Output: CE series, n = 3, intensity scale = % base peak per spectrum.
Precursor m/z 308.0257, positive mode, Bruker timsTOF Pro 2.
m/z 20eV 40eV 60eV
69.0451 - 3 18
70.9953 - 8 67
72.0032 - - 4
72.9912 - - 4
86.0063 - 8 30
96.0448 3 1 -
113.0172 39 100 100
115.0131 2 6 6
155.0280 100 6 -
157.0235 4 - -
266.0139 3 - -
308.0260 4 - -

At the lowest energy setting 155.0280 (C6H7N2OS+) is the base peak; at the highest, 113.0172 (C4H5N2S+) is.
{"adduct": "[M+H]+", "fragments": "155.0280 C6H7N2OS+; 113.0172 C4H5N2S+; 86.0063 C3H4NS+", "formula": "C13H10ClN3O2S", "smiles": "CC(=O)Nc1nc(COc2ccc(C#N)c(Cl)c2)cs1"}
